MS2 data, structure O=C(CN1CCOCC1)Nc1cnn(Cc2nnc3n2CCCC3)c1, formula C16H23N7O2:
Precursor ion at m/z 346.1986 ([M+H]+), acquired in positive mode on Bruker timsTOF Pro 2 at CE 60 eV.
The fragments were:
79.054|39 80.050|44 [C5H6N+] 82.066|190 [C5H8N+] 93.058|116 [C6H7N+] 100.076|242 [C5H10NO+] 108.056|26 [C5H6N3+] 108.081|24 124.087|42 [C6H10N3+] 136.087|999 [C7H10N3+] 190.109|25 [C9H12N5+]
Collision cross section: 192.8
